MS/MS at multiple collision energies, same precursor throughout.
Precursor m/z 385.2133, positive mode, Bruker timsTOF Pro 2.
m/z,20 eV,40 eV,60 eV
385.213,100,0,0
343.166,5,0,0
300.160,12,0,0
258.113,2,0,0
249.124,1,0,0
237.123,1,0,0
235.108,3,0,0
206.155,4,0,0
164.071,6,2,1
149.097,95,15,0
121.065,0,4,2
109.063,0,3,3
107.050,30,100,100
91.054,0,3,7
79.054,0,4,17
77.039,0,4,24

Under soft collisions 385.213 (C22H29N2O4+) leads; under hard collisions 107.050 (C7H7O+) leads.
{"adduct": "[M+H]+", "fragments": "149.097 C10H13O+; 107.050 C7H7O+; 79.054 C6H7+; 77.039 C6H5+", "formula": "C22H28N2O4", "smiles": "CCN(CC(=O)Nc1ccc2c(c1)OCCO2)Cc1ccccc1OC(C)C", "name": "N-(2,3-dihydro-1,4-benzodioxin-6-yl)-2-[ethyl({[2-(propan-2-yloxy)phenyl]methyl})amino]acetamide"}
